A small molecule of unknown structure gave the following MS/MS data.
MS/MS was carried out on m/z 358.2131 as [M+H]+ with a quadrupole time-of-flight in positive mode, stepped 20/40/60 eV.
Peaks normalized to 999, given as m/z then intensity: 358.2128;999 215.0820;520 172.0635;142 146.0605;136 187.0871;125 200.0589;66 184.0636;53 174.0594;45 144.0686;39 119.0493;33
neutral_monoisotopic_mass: 357.2052. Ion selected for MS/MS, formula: C20H28N3O3+. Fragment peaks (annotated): 215.0820 C12H11N2O2+, 200.0589 C11H8N2O2+, 187.0871 C11H11N2O+, 184.0636 C11H8N2O+, 172.0635 C10H8N2O+. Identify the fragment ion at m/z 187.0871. C11H11N2O+. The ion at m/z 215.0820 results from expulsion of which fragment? C8H17NO. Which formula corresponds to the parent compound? C20H27N3O3. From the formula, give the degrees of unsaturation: 9. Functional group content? amide; methoxy; benzene ring; morpholine; pyrazole. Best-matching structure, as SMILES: COc1ccc(-n2nc(C(=O)N3CCOC(C(C)(C)C)C3)cc2C)cc1. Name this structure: 2-tert-butyl-4-[1-(4-methoxyphenyl)-5-methyl-1H-pyrazole-3-carbonyl]morpholine.
